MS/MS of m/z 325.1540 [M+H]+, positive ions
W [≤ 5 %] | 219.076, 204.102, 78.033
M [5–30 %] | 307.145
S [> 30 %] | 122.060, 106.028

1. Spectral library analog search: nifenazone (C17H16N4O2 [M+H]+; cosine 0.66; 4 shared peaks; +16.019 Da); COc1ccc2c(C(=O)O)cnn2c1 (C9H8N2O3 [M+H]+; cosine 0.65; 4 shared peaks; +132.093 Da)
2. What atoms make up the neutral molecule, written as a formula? C19H20N2O3
3. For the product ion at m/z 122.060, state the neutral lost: C12H13NO2
4. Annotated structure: c1cccc2c1N(CCCC)C(=O)C2(O)CC(=O)c1cccnc1
5. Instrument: Orbitrap ID-X
6. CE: NCE 30
